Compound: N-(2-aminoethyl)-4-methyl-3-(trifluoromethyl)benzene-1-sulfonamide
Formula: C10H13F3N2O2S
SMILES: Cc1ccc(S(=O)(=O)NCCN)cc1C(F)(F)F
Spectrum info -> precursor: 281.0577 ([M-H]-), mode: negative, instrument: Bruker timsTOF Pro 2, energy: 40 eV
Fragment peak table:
over 30%:
159.0424, 223.0053
5 to 30%:
64.9711, 281.0601
up to 5%:
63.9624, 123.0221, 141.0532, 174.0524, 174.0575, 175.0381
